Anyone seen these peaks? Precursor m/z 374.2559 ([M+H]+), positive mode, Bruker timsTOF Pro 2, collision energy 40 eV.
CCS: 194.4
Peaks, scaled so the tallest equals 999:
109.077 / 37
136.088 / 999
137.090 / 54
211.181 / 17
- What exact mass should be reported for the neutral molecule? 373.2478
- Determine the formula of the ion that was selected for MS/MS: C20H32N5O2+
- Assigned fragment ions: 136.088 C7H10N3+, 109.077 C6H9N2+
- m/z 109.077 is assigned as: C6H9N2+
- The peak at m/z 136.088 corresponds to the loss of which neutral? C13H22N2O2
- State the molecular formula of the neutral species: C20H31N5O2
- Index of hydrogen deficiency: 8
- Functional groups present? amide; secondary amine; piperidine; pyrazole
- Assigned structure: Cn1ncc2c1CCNC2C(=O)N1CCC(NC(=O)CC2CCCC2)CC1
- Name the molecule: 2-cyclopentyl-N-(1-{1-methyl-1H,4H,5H,6H,7H-pyrazolo[4,3-c]pyridine-4-carbonyl}piperidin-4-yl)acetamide
